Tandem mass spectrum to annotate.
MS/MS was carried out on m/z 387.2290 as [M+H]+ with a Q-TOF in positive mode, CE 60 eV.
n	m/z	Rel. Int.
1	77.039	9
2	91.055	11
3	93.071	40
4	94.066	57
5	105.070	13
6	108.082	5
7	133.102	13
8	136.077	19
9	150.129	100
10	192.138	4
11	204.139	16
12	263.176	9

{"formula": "C22H30N2O4", "rdbe": "9", "smiles": "COc1ccc(OCCNC(=O)C23CC4CC(CC(NC(C)=O)(C4)C2)C3)cc1"}
